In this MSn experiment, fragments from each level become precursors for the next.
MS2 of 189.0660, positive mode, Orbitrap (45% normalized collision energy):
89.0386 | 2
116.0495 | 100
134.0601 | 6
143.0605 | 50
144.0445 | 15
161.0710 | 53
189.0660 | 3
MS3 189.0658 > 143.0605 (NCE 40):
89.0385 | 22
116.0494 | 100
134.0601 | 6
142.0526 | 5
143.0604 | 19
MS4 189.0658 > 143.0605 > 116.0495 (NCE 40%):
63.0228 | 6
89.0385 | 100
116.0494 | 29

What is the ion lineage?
C10H9N2O2+ -(CH2O2)-> C9H7N2+ -(CHN)-> C8H6N+
1. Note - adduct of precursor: [M+H]+
2. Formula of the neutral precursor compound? C10H8N2O2
3. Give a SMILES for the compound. Nc1c(C(=O)O)ncc2ccccc12
